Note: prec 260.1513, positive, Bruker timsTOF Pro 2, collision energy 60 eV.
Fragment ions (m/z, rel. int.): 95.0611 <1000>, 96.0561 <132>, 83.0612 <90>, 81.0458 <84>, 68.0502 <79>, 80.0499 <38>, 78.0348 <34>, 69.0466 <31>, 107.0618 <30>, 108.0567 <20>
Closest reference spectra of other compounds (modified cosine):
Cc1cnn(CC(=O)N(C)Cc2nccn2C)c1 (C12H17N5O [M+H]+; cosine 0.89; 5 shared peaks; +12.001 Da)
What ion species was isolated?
[M+H]+
Which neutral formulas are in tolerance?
C13H17N5O (+2.8 ppm), C7H19F2N5O3 (-6.1 ppm), C8H17F4N5 (+7.8 ppm); 8 CHNOPSFCl formulas within 10 ppm
Which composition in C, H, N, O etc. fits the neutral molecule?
C13H17N5O
Loss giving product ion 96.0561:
C9H12N2O
Inferred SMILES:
Cc1cnn(CC(=O)Nc2cnn(CC3CC3)c2)c1
